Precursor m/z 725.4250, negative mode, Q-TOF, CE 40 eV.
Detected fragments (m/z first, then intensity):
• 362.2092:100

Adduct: [2M-H]-
Formula: C19H29N3O4
